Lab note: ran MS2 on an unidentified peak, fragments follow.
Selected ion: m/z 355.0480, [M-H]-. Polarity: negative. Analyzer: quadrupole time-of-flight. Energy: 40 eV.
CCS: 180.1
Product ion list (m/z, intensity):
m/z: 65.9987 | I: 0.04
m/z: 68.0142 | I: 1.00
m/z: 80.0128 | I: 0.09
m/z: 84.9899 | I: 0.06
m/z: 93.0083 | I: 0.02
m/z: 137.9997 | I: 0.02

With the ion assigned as [M-H]-, the free molecule has mass 355.0480 + 1.0073 = 356.0553.
10 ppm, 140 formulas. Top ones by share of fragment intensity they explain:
C13H13ClF4N2O3 +0.5 ppm, 100%
C14H11F3N4O2S -0.6 ppm, 100%
C11H9F5N4O4 +2.5 ppm, 100%
C14H11F3N4O2S or C11H9F5N4O4? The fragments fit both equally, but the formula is C14H11F3N4O2S (-0.6 ppm, RDBE 10).
Identify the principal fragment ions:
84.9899 CF3O-, loss of C13H10N4OS
68.0142 C3H2NO-, loss of C11H8F3N3OS
65.9987 C3NO-, loss of C11H10F3N3OS
Cleaved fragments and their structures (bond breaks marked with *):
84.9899 *OC(F)(F)F
68.0142 *c1ccon1
65.9987 *c1ccon1
These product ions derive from CC(Nc1nnc(-c2ccon2)s1)c1ccc(OC(F)(F)F)cc1, molecular formula C14H11F3N4O2S.
